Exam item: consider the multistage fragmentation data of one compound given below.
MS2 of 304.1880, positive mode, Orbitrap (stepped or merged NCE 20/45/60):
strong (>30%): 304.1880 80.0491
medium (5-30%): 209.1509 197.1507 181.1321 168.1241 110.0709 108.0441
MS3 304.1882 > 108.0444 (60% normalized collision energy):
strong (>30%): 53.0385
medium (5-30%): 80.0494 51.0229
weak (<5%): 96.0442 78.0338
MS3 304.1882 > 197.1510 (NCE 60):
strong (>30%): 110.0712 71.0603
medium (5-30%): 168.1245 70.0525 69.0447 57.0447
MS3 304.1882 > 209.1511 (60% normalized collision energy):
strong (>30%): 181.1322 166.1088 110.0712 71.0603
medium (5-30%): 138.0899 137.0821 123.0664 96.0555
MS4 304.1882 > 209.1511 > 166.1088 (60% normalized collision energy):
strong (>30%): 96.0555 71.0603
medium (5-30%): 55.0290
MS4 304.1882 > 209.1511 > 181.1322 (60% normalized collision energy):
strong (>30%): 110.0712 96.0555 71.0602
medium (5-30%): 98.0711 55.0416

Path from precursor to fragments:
C14H22N7O+ -(C8H16N6)-> C6H6NO+
C14H22N7O+ -(C6H5NO)-> C8H17N6+
C14H22N7O+ -(C5H5NO)-> C9H17N6+ -(C2H5N)-> C7H12N5+
C14H22N7O+ -(C5H5NO)-> C9H17N6+ -(CH2N)-> C8H15N5+
Question: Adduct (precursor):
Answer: [M+H]+
Question: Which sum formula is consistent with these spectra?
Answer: C14H21N7O
Question: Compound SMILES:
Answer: CN(C)c1nc(CNC(=O)Cn2cccc2)nc(N(C)C)n1
